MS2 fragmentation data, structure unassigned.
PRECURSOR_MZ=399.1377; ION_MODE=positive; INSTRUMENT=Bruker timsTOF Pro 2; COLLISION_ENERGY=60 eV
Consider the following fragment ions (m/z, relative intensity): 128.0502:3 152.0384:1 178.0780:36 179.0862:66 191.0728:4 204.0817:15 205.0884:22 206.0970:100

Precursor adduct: [M+H]+
Molecular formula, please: C21H22N2O4S
Elucidated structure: O=C(CCc1c(-c2ccccc2)[nH]c2ccccc12)NC1CS(=O)(=O)CC1O
